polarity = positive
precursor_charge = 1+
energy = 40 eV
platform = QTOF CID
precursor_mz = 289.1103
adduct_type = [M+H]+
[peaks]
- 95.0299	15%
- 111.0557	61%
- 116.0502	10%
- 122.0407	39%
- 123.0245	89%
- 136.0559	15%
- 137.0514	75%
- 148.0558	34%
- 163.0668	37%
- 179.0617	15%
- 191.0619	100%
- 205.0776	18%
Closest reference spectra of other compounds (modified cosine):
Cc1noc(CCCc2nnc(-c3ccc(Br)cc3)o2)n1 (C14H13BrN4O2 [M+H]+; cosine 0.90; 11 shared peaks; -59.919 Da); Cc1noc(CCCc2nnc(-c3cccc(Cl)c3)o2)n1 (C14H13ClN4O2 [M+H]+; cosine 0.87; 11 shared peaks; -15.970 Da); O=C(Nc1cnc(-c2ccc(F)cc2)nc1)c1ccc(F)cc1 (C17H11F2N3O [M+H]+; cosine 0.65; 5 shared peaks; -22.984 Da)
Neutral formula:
C14H13FN4O2
Label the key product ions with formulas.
191.0619 C10H8FN2O+; 137.0514 C7H6FN2+; 111.0557 C5H7N2O+
What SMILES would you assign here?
Cc1noc(CCCc2nnc(-c3ccccc3F)o2)n1
Best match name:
2-(2-fluorophenyl)-5-[3-(3-methyl-1,2,4-oxadiazol-5-yl)propyl]-1,3,4-oxadiazole
